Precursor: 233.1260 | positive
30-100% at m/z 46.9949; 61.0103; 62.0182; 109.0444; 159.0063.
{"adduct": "[M+Na]+", "formula": "C11H18N2O2", "instrument": "Orbitrap ID-X", "collision_energy": "NCE 60"}
